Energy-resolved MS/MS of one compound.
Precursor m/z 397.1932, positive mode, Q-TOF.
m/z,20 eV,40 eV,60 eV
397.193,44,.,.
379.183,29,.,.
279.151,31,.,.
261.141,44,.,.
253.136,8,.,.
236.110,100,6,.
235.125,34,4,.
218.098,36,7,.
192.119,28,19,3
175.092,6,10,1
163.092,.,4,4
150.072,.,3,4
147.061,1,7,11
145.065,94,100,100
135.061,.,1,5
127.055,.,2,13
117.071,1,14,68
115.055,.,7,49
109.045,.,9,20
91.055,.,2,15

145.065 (C10H9O+) becomes the base peak at high energy, while 236.110 (C13H15FNO2+) holds that role at low energy.
How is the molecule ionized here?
[M+H]+
Give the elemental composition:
C23H25FN2O3
Structural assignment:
CC(NC(=O)N1CCC(O)(Cc2ccc(F)cc2)CC1)c1cc2ccccc2o1
Putative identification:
N-[(1R)-1-(1-benzofuran-2-yl)ethyl]-4-[(4-fluorophenyl)methyl]-4-hydroxypiperidine-1-carboxamide
